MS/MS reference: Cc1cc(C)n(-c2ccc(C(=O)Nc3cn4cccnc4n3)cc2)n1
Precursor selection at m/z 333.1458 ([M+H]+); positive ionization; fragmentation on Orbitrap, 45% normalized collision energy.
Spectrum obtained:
[
81.0444|6 <C4H5N2+>
106.0397|7
133.0506|16 <C6H5N4+>
161.0455|100 <C7H5N4O+>
171.0916|4 <C11H11N2+>
199.0864|35 <C12H11N2O+>
333.1457|3 <C18H17N6O+>
]
